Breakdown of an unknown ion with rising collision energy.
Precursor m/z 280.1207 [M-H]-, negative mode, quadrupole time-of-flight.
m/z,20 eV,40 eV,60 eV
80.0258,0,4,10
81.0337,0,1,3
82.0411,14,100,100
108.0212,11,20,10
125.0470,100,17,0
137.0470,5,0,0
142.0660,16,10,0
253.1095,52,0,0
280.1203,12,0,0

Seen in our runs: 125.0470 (C4H5N4O-) tops the low-energy scan, 82.0411 (C3H4N3-) tops the high-energy scan.
Question: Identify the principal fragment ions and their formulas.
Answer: 253.1095 C14H13N4O-, 142.0660 C10H8N-, 125.0470 C4H5N4O-, 108.0212 C4H2N3O-, 82.0411 C3H4N3-
Question: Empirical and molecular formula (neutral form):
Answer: C15H15N5O
Question: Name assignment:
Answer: (3S,4R)-4-phenyl-1-[2-(1H-1,2,4-triazol-3-yl)acetyl]pyrrolidine-3-carbonitrile
Question: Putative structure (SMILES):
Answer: N#CC1CN(C(=O)Cc2nc[nH]n2)CC1c1ccccc1
